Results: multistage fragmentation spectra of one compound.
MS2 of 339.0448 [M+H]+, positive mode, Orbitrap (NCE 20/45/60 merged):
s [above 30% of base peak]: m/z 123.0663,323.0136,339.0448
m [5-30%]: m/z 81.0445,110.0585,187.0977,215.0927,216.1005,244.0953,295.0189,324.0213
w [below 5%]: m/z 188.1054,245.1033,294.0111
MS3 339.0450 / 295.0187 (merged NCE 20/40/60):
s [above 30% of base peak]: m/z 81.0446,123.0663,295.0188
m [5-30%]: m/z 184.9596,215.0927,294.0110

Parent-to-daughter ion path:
C13H16BrN4O2+, minus C2H4O gives C11H12BrN4O+
FORMULA: C13H15BrN4O2
SMILES: COc1cc(Cc2cnc(N)nc2N)cc(Br)c1OC
